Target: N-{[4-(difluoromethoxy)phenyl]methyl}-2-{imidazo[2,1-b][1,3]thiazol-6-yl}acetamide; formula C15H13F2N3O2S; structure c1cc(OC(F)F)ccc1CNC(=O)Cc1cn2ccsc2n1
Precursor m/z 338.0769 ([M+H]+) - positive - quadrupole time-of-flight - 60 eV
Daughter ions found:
>30% | 107.0493 [C7H7O+]
5-30% | 77.0374 [C6H5+], 79.0565, 110.9988, 111.0030, 137.0140, 137.0164 [C6H5N2S+], 137.0187, 137.0210 [C8H3F2+]
Ion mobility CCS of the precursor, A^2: 172.3
